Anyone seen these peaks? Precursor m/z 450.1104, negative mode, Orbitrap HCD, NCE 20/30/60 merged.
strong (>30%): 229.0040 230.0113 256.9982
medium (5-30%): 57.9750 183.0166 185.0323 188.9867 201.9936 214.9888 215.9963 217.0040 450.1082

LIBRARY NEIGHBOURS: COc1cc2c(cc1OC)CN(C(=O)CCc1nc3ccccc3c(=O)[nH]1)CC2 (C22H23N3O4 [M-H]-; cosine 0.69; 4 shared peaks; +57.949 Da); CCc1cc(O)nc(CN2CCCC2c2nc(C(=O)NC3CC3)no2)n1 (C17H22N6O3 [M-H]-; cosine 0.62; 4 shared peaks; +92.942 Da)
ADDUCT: [M-H]-
NEUTRAL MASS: 451.1177
CANDIDATE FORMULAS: C21H20F3N3O3S (-0.2 ppm), C11H25Cl2FN9O3P (-0.5 ppm), C29H16F3NO (-1.6 ppm), C24H22FN3OS2 (-2.6 ppm), C21H23ClF5NS (+3.7 ppm); 139 CHNOPSFCl formulas within 5 ppm
FORMULA: C21H20F3N3O3S
SMILES: COc1cc2c(cc1OC)CN(C(=O)CSc1nc(C)cc(C(F)(F)F)c1C#N)CC2
